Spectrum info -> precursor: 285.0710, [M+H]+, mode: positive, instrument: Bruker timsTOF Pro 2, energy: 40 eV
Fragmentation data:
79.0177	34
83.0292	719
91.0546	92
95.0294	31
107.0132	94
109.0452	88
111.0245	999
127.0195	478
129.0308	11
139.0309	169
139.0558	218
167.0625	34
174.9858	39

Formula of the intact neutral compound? C12H13FN2O3S
2D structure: CCOc1cc(S(=O)(=O)n2ccc(C)n2)ccc1F
